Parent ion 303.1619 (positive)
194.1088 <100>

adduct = [M+H]+
candidate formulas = C16H19FN4O (+1.1 ppm), C12H24F2O6 (+1.7 ppm), C13H20F2N4O2 (-2.7 ppm), C8H23FN6O3S (+3.3 ppm); 11 CHNOPSFCl formulas within 5 ppm
formula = C16H19FN4O
fragments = 194.1088 C10H13FN3+
smiles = Cc1cnccc1OCC1CCN(c2ncncc2F)CC1
instrument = Orbitrap ID-X
collision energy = NCE 20%
